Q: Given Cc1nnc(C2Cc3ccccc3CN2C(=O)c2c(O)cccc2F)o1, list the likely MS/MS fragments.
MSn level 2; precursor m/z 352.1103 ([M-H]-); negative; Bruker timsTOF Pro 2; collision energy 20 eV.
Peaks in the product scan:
(83.0255,0.15) [C3H3N2O-] / (248.0720,0.43) [C16H10NO2-] / (249.0780,0.22) [C16H11NO2-] / (250.0859,0.10) [C16H12NO2-] / (275.0833,0.13) / (290.0935,0.22) [C17H12N3O2-] / (332.1046,1.00) [C19H14N3O3-] / (352.1113,0.72) [C19H15FN3O3-]
